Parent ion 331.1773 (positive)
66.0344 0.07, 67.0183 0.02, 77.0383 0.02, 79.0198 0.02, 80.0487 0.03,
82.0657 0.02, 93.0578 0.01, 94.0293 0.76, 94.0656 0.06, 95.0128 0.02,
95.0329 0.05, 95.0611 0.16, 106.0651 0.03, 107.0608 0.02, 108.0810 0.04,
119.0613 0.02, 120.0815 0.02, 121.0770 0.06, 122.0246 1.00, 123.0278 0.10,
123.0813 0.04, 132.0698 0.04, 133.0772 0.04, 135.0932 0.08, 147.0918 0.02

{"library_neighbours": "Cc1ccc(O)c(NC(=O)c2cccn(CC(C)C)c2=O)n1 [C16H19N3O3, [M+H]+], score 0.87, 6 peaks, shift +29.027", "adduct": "[M+H]+", "formula": "C17H22N4O3", "fragments": "135.0932 C8H11N2+, 122.0246 C6H4NO2+, 95.0611 C5H7N2+, 94.0293 C5H4NO+, 66.0344 C4H4N+", "rdbe": "9", "smiles": "CCOCC1CN(C(=O)c2ccc(O)nc2)CC1c1cnn(C)c1", "name": "5-[(3S,4R)-3-(ethoxymethyl)-4-(1-methyl-1H-pyrazol-4-yl)pyrrolidine-1-carbonyl]pyridin-2-ol", "instrument": "Bruker timsTOF Pro 2", "collision_energy": "60 eV", "ccs": "182.5"}
